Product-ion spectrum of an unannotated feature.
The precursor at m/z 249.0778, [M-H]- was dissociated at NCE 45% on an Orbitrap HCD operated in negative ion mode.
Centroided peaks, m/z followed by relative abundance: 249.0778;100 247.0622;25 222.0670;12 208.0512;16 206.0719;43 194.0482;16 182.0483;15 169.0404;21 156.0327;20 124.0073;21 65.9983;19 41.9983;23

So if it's [M-H]-, the molecule itself is 249.0778 + 1.0073 = 250.0851 Da.
Searched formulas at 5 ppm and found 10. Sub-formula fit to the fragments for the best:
C14H18S2 +0.3 ppm, 11%
C10H15FO6 -0.8 ppm, 11%
C14H10N4O -1.5 ppm, 91%
C6H12ClFN8 -2.7 ppm, 54%
C8H15ClF4N2 -3.6 ppm, 16%
C6H12ClFN8 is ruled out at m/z 206.0719, a fragment that C14H10N4O explains as C13H8N3-.
Result: C14H10N4O explains the most MS/MS signal at -1.5 ppm, RDBE 12.
Identify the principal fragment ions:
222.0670 C13H8N3O-, loss of hydrogen cyanide (CHN)
208.0512 C12H6N3O-, loss of acetonitrile (C2H3N)
206.0719 C13H8N3-, loss of CHNO
194.0482 C12H6N2O-, loss of C2H3N2
41.9983 CNO-, loss of C13H9N3; cyanate
Which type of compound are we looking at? Pyridines and derivatives / Bipyridines and oligopyridines
The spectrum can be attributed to Olprinone, C14H10N4O, c1cc2nccn2cc1-c1cc(C#N)c(=O)[nH]c1C.
